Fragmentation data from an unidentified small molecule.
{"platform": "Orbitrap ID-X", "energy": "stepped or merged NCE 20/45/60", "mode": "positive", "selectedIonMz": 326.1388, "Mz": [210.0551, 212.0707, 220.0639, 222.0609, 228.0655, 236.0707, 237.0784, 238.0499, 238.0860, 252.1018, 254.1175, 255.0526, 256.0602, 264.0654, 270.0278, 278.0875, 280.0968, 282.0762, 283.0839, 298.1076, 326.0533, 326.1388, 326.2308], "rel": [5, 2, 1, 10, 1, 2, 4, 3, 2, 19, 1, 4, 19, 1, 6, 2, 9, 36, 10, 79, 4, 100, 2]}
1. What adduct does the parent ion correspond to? [M+H]+
2. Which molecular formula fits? C19H19NO4
3. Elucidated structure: CCOC(=O)c1cc2c(=O)c3cc(C(C)C)ccc3oc2nc1C
